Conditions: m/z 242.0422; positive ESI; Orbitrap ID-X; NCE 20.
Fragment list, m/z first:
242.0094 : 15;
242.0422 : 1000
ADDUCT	[M+H]+
FORMULA	C11H6F3NO2
